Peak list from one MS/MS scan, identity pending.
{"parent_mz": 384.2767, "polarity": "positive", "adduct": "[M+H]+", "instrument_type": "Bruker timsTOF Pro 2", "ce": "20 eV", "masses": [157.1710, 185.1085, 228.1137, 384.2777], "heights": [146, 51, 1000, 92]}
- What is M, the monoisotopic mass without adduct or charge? 383.2685
- The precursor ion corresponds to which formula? C22H34N5O+
- Key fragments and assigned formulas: 228.1137 C13H14N3O+; 185.1085 C12H13N2+; 157.1710 C9H21N2+
- Give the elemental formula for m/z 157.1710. C9H21N2+
- Neutral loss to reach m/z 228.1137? C9H20N2
- What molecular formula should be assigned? C22H33N5O
- DBE: 9
- Substructure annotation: tertiary amine; urea; benzene ring; piperazine; imidazole
- Translate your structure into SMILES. CCC(C)(C)N1CCN(C(=O)NC(Cc2nccn2C)c2ccccc2)CC1
